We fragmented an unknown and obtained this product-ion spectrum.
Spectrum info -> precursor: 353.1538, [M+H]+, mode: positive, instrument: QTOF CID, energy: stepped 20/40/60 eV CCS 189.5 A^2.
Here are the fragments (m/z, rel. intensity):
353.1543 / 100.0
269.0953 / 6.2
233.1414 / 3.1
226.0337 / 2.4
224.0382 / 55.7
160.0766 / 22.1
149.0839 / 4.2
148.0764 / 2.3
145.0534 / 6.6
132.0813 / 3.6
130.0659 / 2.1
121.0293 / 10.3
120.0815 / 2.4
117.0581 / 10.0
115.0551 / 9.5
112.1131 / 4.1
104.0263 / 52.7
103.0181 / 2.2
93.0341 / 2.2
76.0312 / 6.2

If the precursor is [M+H]+, then M = 353.1538 - 1.0073 = 352.1465 Da.
70 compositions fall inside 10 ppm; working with C17H24N2O4S (+2.4 ppm; RDBE 7).
Going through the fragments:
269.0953 C12H17N2O3S+, loss of C5H8O
224.0382 C10H10NO3S+, loss of C7H15NO
160.0766 C10H10NO+, loss of C7H15NO3S
149.0839 C9H11NO+, loss of C8H14NO3S
145.0534 C9H7NO+, loss of C8H18NO3S
121.0293 C7H5O2+, loss of C10H20N2O2S
117.0581 C8H7N+, loss of C9H18NO4S
104.0263 C7H4O+, loss of C10H21N2O3S
76.0312 C6H4+, loss of C11H21N2O4S
Q: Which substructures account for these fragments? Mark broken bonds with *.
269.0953 *N(CC)C(=O)c1ccc(S(=O)(=O)NC2CC2)cc1
224.0382 *C(=O)c1ccc(S(=O)(=O)NC2CC2)cc1
160.0766 *CN(CC)C(=O)c1ccc(*)cc1
149.0839 *c1ccc(C(=O)N(*)CC)cc1
The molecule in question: 4-(cyclopropylsulfamoyl)-N-ethyl-N-[(oxolan-2-yl)methyl]benzamide (C17H24N2O4S), SMILES CCN(CC1CCCO1)C(=O)c1ccc(S(=O)(=O)NC2CC2)cc1.
